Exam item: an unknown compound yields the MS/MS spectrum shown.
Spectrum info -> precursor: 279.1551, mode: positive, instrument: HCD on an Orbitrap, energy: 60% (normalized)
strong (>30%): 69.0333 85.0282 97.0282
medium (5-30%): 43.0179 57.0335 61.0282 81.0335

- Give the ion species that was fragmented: [M+NH4]+
- Monoisotopic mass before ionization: 261.1212
- Calculated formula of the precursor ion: C11H23N2O6+
- Main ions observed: 97.0282 C5H5O2+, 85.0282 C4H5O2+, 81.0335 C5H5O+, 69.0333 C4H5O+, 61.0282 C2H5O2+
- Formula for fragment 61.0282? C2H5O2+
- Which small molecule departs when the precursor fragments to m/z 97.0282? C6H18N2O4
- Elemental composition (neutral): C11H19NO6
- DBE: 3
- Structural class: Organooxygen compounds / Carbohydrates and carbohydrate conjugates
- Anyone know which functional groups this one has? alcohol; nitrile; glycoside
- Any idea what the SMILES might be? CC(C#N)C(C)OC1OC(CO)C(O)C(O)C1O
